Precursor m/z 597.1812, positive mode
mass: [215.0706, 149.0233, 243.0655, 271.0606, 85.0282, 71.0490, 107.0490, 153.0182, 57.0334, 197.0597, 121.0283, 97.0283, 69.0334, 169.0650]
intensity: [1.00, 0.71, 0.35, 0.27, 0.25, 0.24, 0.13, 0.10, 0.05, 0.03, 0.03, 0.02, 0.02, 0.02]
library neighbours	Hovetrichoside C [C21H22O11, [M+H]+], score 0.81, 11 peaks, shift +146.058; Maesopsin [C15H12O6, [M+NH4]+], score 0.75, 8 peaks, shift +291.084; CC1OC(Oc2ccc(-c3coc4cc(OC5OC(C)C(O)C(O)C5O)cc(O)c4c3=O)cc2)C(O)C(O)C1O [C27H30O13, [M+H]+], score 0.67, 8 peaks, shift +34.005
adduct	[M+H]+
formula	C27H32O15
fragments	271.0606 C15H11O5+, 243.0655 C14H11O4+, 215.0706 C13H11O3+, 149.0233 C8H5O3+, 85.0282 C4H5O2+
class	Flavonoid glycosides
smiles	CC1OC(OCC2OC(Oc3cc(O)cc4c3C(=O)C(O)(Cc3ccc(O)cc3)O4)C(O)C(O)C2O)C(O)C(O)C1O
instrument	Orbitrap ID-X
collision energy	NCE 60%
